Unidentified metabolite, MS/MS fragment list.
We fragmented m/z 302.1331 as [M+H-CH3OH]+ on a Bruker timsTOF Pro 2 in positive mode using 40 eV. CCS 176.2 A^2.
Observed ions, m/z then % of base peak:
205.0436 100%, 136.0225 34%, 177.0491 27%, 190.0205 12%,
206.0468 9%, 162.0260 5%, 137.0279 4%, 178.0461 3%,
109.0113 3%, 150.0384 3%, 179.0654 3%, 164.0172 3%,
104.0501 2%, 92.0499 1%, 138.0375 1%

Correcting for [M+H-CH3OH]+, the parent compound comes out at 302.1331 + 31.0189 = 333.1520 Da.
10 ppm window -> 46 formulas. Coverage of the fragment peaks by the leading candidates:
C17H23N3O2S +2.8 ppm, 94%
C16H25ClFNO3 +4.0 ppm, 73%
C10H20FN9OS +7.5 ppm, 86%
Checked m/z 190.0205 again - fits C9H6N2OS+ under C17H23N3O2S, nothing fits under C10H20FN9OS.
C17H23N3O2S is favoured by the fragmentation data (+2.8 ppm; RDBE 8).
Observed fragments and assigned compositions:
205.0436 C10H9N2OS+, loss of C6H11N
190.0205 C9H6N2OS+, loss of C7H14N
178.0461 C8H8N3S+, loss of C8H12O
177.0491 C9H9N2S+, loss of C7H11NO
162.0260 C8H6N2S+, loss of C8H14NO
Here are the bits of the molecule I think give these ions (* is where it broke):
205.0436 *C(=O)c1cc(-c2csc(C)n2)cn1C
177.0491 *c1cc(-c2csc(C)n2)cn1C
Match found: C17H23N3O2S / COC(C)(CNC(=O)c1cc(-c2csc(C)n2)cn1C)C1CC1
